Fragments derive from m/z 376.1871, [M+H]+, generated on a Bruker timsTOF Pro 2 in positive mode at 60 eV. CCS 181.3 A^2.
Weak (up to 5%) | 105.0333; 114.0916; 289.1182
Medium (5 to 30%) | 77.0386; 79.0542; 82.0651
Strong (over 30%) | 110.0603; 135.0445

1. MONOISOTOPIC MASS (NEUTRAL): 375.1794
2. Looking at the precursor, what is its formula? C19H26N3O5+
3. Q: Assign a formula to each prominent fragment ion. 289.1182 C15H17N2O4+; 135.0445 C8H7O2+; 114.0916 C6H12NO+; 110.0603 C6H8NO+; 105.0333 C7H5O+; 82.0651 C5H8N+; 79.0542 C6H7+; 77.0386 C6H5+
4. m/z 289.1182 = C15H17N2O4+
5. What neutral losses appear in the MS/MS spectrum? C4H9NO (morpholine) to 289.1182
6. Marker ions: 77.0386 = phenyl
7. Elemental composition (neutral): C19H25N3O5
8. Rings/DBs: 9
9. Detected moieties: amide, lactam, tertiary amine, benzene ring, morpholine
10. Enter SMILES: c1ccc2c(c1CNC(=O)C1CC(=O)N(CCN3CCOCC3)C1)OCO2
11. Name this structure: N-[(1,3-dioxaindan-4-yl)methyl]-1-[2-(morpholin-4-yl)ethyl]-5-oxopyrrolidine-3-carboxamide
